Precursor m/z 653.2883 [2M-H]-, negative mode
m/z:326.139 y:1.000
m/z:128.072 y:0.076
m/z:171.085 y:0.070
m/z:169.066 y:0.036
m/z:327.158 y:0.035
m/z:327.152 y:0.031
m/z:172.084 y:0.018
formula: C19H21NO4
smiles: C1N(C(=O)CCc2ccc(-c3ccccc3)o2)CCC1(C)C(=O)O
instrument: Bruker timsTOF Pro 2
collision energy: 20/40/60 eV combined
ccs: 254.5
